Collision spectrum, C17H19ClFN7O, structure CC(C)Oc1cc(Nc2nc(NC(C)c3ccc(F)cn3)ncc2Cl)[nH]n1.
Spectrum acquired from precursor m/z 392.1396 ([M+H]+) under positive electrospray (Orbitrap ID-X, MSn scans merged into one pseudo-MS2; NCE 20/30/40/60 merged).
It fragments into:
strong (>30%): 124.0557 [C7H7FN+] 227.0447 [C7H8ClN6O+]
medium (5-30%): 76.0182 [C5H2N+] 114.0350 128.0011 [C4H3ClN3+] 150.1027 182.0230 [C6H5ClN5+] 205.1451 206.1483 210.0180 [C7H5ClN5O+] 350.0934 [C14H14ClFN7O+] 392.1396 [C17H20ClFN7O+]
